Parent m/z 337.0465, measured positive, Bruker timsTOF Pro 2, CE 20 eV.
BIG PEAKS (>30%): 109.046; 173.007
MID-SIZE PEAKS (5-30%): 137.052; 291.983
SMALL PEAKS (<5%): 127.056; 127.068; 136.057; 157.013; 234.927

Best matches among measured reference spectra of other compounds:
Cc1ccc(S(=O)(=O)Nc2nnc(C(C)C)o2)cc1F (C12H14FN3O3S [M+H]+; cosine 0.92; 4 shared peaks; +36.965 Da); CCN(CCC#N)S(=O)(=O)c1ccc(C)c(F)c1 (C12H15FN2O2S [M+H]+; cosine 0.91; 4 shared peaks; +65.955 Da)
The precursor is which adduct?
[M+H]+
Possible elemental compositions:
C12H11F3N2O4S (+0.2 ppm), C11H13ClF4O5 (+1.4 ppm), C15H5FN6O3 (-4.4 ppm), C8H13ClF3N4O3P (+7.8 ppm), C7H9ClF4N6O3 (+9.4 ppm); 125 CHNOPSFCl formulas within 10 ppm
MolecularFormula:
C12H11F3N2O4S
Assign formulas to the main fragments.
173.007 C7H6FO2S+, 137.052 C4H7F2N2O+
Elucidated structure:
Cc1cc(S(=O)(=O)Nc2c(OC(F)F)noc2C)ccc1F
